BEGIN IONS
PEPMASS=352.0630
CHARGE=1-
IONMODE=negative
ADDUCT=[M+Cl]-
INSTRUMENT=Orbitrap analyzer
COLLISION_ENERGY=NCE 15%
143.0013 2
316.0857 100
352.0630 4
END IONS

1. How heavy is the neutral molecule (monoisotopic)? 317.0931
2. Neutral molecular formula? C16H16ClN3O2
3. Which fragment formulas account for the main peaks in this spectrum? 316.0857 C16H15ClN3O2-
4. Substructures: amide; lactam; benzene ring; aryl chloride
5. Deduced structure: O=C1CCC(NC(=O)c2cc(Cl)c[nH]2)C(c2ccccc2)N1
